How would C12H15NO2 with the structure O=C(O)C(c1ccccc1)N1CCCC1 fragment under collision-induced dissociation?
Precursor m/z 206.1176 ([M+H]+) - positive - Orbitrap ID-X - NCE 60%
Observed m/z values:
large [> 30 %]: [79.054 [C6H7+]]
medium [5–30 %]: [70.065 [C4H8N+] 72.081 [C4H10N+] 77.039 [C6H5+] 91.054 [C7H7+] 95.049 [C6H7O+] 107.049 [C7H7O+] 150.055 [C8H8NO2+]]
small [≤ 5 %]: [135.044 [C8H7O2+] 146.096 [C10H12N+] 160.112 [C11H14N+]]
